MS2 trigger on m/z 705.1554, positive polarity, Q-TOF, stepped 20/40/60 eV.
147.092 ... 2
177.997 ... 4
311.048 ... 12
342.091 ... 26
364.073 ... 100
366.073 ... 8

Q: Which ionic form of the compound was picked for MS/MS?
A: [2M+Na]+
Q: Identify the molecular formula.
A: C17H15N3O3S
Q: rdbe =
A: 12
Q: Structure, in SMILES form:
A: CNC(=O)c1ccc(C)c(NC(=O)c2csc(-c3ccoc3)n2)c1
